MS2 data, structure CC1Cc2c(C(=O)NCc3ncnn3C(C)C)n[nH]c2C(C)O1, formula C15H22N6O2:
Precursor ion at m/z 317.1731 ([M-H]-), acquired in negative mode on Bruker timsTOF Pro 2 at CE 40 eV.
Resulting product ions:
peak	mz	Intensity
1	91.030	0.056
2	107.061	1.000
3	107.068	0.127
4	133.066	0.108
5	150.066	0.737
6	162.067	0.616
7	194.094	0.278
8	206.094	0.055
9	231.101	0.113
10	273.139	0.112
11	273.146	0.200
Ion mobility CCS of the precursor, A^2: 189.5
